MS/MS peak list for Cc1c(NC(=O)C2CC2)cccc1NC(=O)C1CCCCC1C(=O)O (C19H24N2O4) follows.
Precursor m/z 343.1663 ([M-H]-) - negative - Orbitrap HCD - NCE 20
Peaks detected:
153.055; 100 | 189.102; 43 | 325.154; 12 | 343.165; 89
